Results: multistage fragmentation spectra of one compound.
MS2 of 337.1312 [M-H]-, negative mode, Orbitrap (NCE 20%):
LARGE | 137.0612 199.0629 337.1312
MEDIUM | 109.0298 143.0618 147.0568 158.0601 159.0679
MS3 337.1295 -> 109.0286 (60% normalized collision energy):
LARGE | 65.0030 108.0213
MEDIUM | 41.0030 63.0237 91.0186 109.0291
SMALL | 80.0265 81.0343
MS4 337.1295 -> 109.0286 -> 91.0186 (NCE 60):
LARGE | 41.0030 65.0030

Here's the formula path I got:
C18H17N4O3- -(C12H12N4O)-> C6H5O2- -(H2O)-> C6H3O-
{"formula": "C18H18N4O3", "smiles": "O(CC)c1ccccc1OCC(=O)NN=C1N=C(N)c2ccccc21"}
